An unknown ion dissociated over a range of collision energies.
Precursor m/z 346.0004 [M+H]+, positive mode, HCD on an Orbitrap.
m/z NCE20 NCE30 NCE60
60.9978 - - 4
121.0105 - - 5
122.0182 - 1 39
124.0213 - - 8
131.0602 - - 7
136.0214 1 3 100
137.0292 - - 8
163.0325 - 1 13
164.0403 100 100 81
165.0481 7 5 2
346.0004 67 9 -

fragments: 164.0403 C8H8N2S+; 163.0325 C8H7N2S+
formula: C15H12BrN3S
smiles: Cn1c(=NN=Cc2ccc(Br)cc2)sc2ccccc21
